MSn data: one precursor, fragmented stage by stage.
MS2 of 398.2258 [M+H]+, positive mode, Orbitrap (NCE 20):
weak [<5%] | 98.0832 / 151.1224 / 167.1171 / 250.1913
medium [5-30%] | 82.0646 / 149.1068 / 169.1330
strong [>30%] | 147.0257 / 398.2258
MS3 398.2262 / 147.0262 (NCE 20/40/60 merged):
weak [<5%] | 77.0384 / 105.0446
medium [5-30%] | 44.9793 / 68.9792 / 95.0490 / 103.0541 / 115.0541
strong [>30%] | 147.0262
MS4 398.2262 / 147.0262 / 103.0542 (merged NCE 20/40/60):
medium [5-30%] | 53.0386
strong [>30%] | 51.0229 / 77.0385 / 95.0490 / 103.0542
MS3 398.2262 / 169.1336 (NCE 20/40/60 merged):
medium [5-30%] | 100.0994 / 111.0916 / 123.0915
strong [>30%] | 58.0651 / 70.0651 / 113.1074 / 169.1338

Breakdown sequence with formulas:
C23H32N3OS+, minus C14H25N3O gives C9H7S+, minus CS gives C8H7+
C23H32N3OS+, minus C14H15NS gives C9H17N2O+
Question: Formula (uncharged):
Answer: C23H31N3OS
Question: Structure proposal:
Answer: CN1CCN(CC#CCOC2CCN(Cc3csc4ccccc34)CC2)CC1
Question: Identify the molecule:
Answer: 1-[4-({1-[(1-benzothiophen-3-yl)methyl]piperidin-4-yl}oxy)but-2-yn-1-yl]-4-methylpiperazine
